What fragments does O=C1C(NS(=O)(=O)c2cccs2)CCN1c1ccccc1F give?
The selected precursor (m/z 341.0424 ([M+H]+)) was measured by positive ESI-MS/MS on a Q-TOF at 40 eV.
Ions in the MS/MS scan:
- strong (> 30 %): 124.056 [C7H7FN+], 130.962 [C4H3OS2+], 146.957 [C4H3O2S2+]
- medium (5–30 %): 98.990, 82.995 [C4H3S+], 132.958, 148.953, 102.967 [C3H3S2+], 77.038 [C6H5+], 150.071 [C9H9FN+]
- weak (≤ 5 %): 122.040 [C7H5FN+], 111.047, 229.045 [C9H10FN2O2S+]
CCS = 171.1
